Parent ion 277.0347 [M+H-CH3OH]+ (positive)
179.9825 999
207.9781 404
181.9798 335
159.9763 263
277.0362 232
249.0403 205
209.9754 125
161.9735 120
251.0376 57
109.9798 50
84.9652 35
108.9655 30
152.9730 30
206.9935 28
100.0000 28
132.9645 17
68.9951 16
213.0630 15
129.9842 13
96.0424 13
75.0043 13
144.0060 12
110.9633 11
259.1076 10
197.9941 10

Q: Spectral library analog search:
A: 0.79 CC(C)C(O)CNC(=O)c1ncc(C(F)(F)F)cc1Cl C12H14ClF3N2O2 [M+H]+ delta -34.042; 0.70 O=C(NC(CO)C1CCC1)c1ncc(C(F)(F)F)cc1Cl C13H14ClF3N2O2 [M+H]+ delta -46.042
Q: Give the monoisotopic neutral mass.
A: 308.0539
Q: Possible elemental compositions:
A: C12H12ClF3N2O2 (-1.0 ppm), C7H15ClF2N4O3S (+4.8 ppm), C10H11F3N4O2S (-6.0 ppm), C10H17ClF3O3P (-6.3 ppm), C11H16O8S (-9.6 ppm); 73 CHNOPSFCl formulas within 10 ppm
Q: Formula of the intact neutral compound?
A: C12H12ClF3N2O2
Q: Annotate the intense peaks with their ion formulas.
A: 249.0403 C10H9ClF3N2+, 207.9781 C7H2ClF3NO+, 179.9825 C6H2ClF3N+, 159.9763 C6HClF2N+
Q: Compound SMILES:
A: COC1(C)CC1NC(=O)c1ncc(C(F)(F)F)cc1Cl
Q: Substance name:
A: rac-3-chloro-N-[(1R,2S)-2-methoxy-2-methylcyclopropyl]-5-(trifluoromethyl)pyridine-2-carboxamide
Q: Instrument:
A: Bruker timsTOF Pro 2
Q: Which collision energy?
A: 20/40/60 eV combined
Q: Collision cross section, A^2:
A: 151.8
